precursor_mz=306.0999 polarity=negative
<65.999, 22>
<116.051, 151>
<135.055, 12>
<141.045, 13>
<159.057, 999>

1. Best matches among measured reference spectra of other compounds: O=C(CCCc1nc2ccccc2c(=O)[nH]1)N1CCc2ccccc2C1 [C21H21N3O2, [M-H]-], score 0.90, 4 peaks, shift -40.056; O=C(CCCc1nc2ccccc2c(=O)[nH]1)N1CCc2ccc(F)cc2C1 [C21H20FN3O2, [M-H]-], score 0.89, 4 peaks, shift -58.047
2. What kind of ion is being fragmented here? [M-H]-
3. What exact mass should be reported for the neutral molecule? 307.1069
4. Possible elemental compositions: C16H13N5O2 (+0.8 ppm), C8H17F4N5OS (-5.9 ppm), C9H18N5O5P (+8.5 ppm); 39 CHNOPSFCl formulas within 10 ppm
5. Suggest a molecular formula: C16H13N5O2
6. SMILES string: NC(=O)c1cccc(NC(=O)c2ccccc2-n2ccnn2)c1
7. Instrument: Bruker timsTOF Pro 2
8. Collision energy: 40 eV
9. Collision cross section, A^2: 173.5
